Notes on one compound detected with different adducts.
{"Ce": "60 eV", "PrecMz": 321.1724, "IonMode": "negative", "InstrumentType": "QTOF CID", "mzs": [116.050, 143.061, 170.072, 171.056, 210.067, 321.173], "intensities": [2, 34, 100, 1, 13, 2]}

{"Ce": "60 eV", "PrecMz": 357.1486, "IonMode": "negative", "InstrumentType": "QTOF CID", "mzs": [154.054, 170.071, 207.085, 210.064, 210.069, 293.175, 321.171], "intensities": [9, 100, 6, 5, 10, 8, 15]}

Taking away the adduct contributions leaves 322.1797 from 321.1724 as [M-H]-; 322.1792 from 357.1486 as [M+Cl]-.
Q: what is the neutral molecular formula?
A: C19H22N4O
Q: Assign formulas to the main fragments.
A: from the [M+Cl]- precursor, 321.171 C19H21N4O-, 293.175 C18H21N4-, 170.071 C10H8N3-, 154.054 C10H6N2-
Q: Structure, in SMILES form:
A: C1CC2CC(CC(=O)Nc3cnc(-c4ccccc4)nc3)CC1N2
Q: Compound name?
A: 2-{8-azabicyclo[3.2.1]octan-3-yl}-N-(2-phenylpyrimidin-5-yl)acetamide
